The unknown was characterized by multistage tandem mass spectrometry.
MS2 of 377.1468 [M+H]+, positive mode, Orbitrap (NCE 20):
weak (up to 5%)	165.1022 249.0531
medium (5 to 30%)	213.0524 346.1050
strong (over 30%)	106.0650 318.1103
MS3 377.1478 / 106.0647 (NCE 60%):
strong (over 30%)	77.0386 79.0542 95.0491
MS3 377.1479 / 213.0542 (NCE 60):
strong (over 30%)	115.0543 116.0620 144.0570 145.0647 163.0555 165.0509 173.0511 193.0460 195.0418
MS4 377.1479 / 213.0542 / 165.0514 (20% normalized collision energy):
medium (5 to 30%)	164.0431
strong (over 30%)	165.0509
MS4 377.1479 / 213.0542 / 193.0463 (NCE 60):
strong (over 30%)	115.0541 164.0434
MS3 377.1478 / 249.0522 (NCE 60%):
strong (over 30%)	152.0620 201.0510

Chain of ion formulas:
C20H20F3N2O2+, minus C13H12F3NO2 gives C7H8N+
So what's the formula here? C20H19F3N2O2
What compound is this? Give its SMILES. c1(C(F)(F)F)ccc(C2CC2C(=O)NC(C(=O)NC)c2ccccc2)cc1
